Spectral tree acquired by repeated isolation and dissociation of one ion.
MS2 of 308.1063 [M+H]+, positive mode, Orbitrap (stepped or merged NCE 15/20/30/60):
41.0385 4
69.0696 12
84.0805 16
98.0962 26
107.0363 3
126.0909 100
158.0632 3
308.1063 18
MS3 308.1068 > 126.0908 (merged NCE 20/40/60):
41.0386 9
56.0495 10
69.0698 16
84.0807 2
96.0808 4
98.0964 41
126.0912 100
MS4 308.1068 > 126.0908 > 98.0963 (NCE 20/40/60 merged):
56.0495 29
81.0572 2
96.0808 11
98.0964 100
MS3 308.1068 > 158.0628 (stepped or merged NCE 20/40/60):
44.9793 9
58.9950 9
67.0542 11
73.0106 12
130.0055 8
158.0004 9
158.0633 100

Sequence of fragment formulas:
C14H18N3O3S+ -(C7H6N2O2S)-> C7H12NO+ -(CO)-> C6H12N+
C14H18N3O3S+ -(C7H6N2O2)-> C7H12NOS+
1. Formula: C14H17N3O3S
2. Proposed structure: Cc1occc1-c1nnc(SCC2CCCN(C)C2=O)o1
